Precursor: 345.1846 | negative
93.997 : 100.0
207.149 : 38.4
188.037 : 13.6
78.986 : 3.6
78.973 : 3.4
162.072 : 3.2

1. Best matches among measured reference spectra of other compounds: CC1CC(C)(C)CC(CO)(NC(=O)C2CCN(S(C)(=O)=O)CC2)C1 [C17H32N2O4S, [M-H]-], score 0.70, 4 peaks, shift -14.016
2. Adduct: [M-H]-
3. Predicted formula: C16H30N2O4S
4. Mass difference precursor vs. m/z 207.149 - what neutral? C4H10O3S
5. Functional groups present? amide, sulfonamide, piperidine
6. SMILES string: CC(C)OC1CC(NC(=O)C2CCN(S(C)(=O)=O)CC2)C1(C)C
7. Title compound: N-[2,2-dimethyl-3-(propan-2-yloxy)cyclobutyl]-1-methanesulfonylpiperidine-4-carboxamide
8. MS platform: Bruker timsTOF Pro 2
9. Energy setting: 40 eV
10. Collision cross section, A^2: 188.4
